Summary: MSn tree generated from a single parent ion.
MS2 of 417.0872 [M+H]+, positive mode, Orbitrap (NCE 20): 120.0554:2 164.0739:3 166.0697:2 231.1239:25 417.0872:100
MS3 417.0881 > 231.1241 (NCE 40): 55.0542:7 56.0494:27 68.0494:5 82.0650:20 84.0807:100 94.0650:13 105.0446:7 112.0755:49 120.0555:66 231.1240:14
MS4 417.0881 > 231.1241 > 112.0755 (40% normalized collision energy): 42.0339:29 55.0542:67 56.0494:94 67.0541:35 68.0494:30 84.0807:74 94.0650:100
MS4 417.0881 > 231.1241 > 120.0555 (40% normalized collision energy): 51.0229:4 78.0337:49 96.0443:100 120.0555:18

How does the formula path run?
C20H19Cl2N4O2+ -(C8H4Cl2O)-> C12H15N4O+ -(C6H5N3)-> C6H10NO+
C20H19Cl2N4O2+ -(C8H4Cl2O)-> C12H15N4O+ -(C6H9NO)-> C6H6N3+
1. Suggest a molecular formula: C20H18Cl2N4O2
2. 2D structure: c1cc(CC(=O)N2CCC(c3nc(-c4ccccn4)no3)CC2)cc(Cl)c1Cl
